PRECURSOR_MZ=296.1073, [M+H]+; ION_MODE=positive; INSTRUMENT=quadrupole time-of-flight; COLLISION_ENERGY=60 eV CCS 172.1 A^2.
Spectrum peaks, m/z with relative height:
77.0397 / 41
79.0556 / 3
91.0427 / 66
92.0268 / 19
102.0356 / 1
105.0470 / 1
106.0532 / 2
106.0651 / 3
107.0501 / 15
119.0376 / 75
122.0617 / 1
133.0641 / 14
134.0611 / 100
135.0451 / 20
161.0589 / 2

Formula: C13H17N3O3S
Smiles: COc1ccc(-c2nc(S(=O)(=O)CC(C)C)n[nH]2)cc1
